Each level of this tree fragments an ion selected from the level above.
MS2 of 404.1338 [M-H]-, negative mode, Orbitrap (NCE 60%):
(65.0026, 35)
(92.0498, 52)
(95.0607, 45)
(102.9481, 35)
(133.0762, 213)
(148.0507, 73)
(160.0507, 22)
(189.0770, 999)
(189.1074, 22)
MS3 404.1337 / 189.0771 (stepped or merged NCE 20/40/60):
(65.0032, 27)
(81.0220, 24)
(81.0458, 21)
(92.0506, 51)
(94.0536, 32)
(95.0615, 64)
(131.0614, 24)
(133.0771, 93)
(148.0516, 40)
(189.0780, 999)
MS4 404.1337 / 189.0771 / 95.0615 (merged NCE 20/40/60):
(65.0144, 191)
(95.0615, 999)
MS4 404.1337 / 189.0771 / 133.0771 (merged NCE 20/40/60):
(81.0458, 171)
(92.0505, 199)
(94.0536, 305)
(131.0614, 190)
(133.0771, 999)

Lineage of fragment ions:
C19H17F3N5O2-, minus C10H7N4O2 gives C9H10F3N-
Suggest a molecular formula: C19H18F3N5O2
Structural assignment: Cc1cc(C)n(-c2ccc(=O)n(CCNC(=O)c3cccc(C(F)(F)F)c3)n2)n1
